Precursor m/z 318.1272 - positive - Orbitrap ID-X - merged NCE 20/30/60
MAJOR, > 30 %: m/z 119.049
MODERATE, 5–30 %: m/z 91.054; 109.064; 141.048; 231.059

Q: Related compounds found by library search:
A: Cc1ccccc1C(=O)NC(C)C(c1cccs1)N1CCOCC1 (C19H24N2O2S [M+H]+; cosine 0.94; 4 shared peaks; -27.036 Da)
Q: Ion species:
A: [M+H]+
Q: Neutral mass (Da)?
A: 317.1198
Q: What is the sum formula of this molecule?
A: C16H19N3O2S
Q: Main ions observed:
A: 231.059 C12H11N2OS+; 141.048 C6H9N2S+; 119.049 C8H7O+; 91.054 C7H7+
Q: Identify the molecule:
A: 3-methyl-N-[5-(4-morpholinylmethyl)-1,3-thiazol-2-yl]benzamide
Q: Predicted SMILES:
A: Cc1cccc(C(=O)Nc2ncc(CN3CCOCC3)s2)c1
